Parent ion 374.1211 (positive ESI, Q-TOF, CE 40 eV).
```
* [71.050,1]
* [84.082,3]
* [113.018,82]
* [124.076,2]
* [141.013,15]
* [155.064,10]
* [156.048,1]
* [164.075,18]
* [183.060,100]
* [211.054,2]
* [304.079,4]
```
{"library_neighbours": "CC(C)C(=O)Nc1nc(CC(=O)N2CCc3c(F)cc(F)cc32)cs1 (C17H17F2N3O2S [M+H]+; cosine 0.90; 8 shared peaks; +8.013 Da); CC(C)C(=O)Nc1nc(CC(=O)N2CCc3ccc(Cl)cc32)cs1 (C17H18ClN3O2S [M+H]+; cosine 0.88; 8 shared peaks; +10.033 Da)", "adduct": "[M+H]+", "formula": "C15H23N3O4S2", "precursor_ion": "C15H24N3O4S2+", "fragments": "183.060 C8H11N2OS+; 164.075 C6H14NO2S+; 155.064 C7H11N2S+; 141.013 C5H5N2OS+; 113.018 C4H5N2S+", "smiles": "CCN(C(=O)Cc1csc(NC(=O)C(C)C)n1)C1CCS(=O)(=O)C1"}
